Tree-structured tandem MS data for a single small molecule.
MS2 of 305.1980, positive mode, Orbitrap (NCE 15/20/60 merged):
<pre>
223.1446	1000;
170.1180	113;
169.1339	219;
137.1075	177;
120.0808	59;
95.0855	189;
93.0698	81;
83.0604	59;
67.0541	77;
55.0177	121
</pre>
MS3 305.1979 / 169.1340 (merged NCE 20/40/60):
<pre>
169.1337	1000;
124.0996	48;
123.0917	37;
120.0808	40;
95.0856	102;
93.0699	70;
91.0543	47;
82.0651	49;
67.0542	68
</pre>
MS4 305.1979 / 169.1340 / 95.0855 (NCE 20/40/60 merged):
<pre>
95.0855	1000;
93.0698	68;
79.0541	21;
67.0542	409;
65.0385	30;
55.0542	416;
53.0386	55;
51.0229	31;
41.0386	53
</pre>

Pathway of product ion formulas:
C16H25N4O2+, minus C7H8N2O gives C9H17N2O+, minus C2H6N2O gives C7H11+
1. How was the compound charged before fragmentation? [M+H]+
2. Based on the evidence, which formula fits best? C16H24N4O2
3. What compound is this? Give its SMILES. COCC1(c2noc(CCn3cc(C)cn3)n2)CCCCC1
